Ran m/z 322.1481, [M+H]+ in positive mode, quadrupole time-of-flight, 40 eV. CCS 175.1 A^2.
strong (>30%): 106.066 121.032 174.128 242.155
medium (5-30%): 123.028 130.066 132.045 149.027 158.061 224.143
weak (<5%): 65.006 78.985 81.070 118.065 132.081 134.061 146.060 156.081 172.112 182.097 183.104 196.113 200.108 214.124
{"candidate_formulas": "C17H23NO3S (+3.0 ppm), C16H26Cl2FN (-5.6 ppm), C10H23F3N3O3P (-6.5 ppm), C12H21F2N5OS (-8.3 ppm); 31 CHNOPSFCl formulas within 10 ppm", "formula": "C17H23NO3S", "fragments": "242.155 C16H20NO+; 224.143 C16H18N+; 174.128 C12H16N+; 158.061 C10H8NO+; 149.027 C5H9O3S+; 132.045 C8H6NO+; 121.032 C4H9O2S+; 106.066 C7H8N+", "groups": "amide; sulfone; benzene ring", "name": "1-{1',2'-dihydrospiro[cyclopentane-1,3'-indol]-1'-yl}-4-methanesulfonylbutan-1-one", "smiles": "O=S(C)(=O)CCCC(=O)N1CC2(CCCC2)c2ccccc21"}
